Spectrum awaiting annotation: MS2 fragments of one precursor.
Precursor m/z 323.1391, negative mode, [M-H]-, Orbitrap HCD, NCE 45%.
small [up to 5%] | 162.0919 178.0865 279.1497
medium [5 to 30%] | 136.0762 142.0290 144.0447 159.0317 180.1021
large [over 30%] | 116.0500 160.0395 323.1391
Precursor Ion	C19H19N2O3-
Formula	C19H20N2O3
Groups	ester; ketone; tertiary amine; benzene ring; indole; piperidine
Smiles	O=C(OC1CC2CC3CC(C1)N2CC3=O)c1c[nH]c2ccccc12
Name	dolasetron
